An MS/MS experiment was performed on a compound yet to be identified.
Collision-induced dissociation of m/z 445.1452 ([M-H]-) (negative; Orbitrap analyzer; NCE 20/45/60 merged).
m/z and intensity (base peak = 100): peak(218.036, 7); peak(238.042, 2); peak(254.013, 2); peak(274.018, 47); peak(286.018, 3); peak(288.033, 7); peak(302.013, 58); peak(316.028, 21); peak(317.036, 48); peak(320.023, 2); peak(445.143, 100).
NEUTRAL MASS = 446.1521
PRECURSOR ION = C22H23ClFN4O3-
FORMULA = C22H24ClFN4O3
RDBE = 12
CLASS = Benzodiazines
GROUPS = methoxy; tertiary amine; aniline nitrogen; benzene ring; morpholine; pyrimidine; aryl fluoride
SMILES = COc1cc2ncnc(Nc3ccc(F)c(Cl)c3)c2cc1OCCCN1CCOCC1
NAME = Gefitinib
